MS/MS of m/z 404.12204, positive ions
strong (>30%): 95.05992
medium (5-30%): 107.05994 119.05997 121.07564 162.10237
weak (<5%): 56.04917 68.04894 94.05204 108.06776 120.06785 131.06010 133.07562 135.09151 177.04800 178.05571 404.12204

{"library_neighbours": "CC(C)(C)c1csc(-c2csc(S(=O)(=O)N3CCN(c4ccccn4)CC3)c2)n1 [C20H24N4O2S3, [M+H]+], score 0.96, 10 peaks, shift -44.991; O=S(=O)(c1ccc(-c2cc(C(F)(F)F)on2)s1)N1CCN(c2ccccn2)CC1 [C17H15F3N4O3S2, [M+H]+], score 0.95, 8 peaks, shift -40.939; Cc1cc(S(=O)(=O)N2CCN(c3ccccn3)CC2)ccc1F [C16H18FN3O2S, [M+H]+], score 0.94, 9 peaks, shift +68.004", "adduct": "[M+H]+", "neutral_mass": "403.1137", "formula": "C18H21N5O2S2", "smiles": "CCn1nccc1-c1csc(S(=O)(=O)N2CCN(c3ccccn3)CC2)c1", "name": "1-{[4-(1-ETHYL-1H-PYRAZOL-5-YL)THIOPHEN-2-YL]SULFONYL}-4-(PYRIDIN-2-YL)PIPERAZINE", "instrument": "Orbitrap ID-X", "collision_energy": "NCE 45%"}
